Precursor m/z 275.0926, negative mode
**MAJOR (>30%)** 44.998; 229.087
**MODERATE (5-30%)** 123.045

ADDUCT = [M+HCOO]-
NEUTRAL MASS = 230.0943
FORMULA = C14H14O3
NEUTRAL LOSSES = CH2O2 (formic acid from the adduct) to 229.087
CLASS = Phenylpropanoids and polyketides > Stilbenes
NP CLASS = Shikimates and Phenylpropanoids > Stilbenoids
SMILES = Oc1ccc(CCc2cc(O)cc(O)c2)cc1
NAME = Dihydroresveratrol
REPORTED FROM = Hydrangea serrata, Hydrangea macrophylla
INSTRUMENT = Orbitrap ID-X
COLLISION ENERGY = NCE 20
